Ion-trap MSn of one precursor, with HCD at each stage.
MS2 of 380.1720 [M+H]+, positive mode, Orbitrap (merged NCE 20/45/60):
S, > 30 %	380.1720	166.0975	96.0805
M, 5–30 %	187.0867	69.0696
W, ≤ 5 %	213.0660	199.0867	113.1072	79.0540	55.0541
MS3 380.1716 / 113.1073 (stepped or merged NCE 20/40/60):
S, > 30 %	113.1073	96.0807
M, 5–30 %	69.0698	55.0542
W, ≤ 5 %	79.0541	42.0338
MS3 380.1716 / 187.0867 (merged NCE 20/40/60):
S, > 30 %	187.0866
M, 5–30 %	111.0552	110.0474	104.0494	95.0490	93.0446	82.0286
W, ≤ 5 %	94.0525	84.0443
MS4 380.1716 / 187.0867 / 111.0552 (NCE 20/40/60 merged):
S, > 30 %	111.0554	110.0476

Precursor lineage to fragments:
C20H22N5O3+, minus C9H11N3O2 gives C11H11N2O+, minus C6H4 gives C5H7N2O+
formula: C20H21N5O3
smiles: O=C(Cn1nc2n(c1=O)CCCCC2)Nc1cnccc1Oc1ccccc1
